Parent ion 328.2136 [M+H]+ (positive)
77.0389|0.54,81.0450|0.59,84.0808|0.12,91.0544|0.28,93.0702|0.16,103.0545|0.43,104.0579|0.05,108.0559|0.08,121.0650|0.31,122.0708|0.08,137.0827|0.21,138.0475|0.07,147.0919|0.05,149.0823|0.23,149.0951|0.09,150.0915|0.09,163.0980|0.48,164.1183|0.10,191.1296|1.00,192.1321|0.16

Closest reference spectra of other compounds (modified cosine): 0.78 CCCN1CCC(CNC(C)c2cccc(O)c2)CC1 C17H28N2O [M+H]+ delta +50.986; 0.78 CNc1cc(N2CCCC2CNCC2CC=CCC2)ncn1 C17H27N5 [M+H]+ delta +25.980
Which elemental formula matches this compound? C18H25N5O
What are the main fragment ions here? 191.1296 C10H15N4+; 163.0980 C8H11N4+; 149.0823 C7H9N4+; 121.0650 C8H9O+; 103.0545 C8H7+; 91.0544 C7H7+; 81.0450 C4H5N2+; 77.0389 C6H5+
Canonical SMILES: CNc1cc(N2CCCC2CNC(C)c2cccc(O)c2)ncn1
Instrument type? Bruker timsTOF Pro 2
Energy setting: 60 eV
CCS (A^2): 180.3
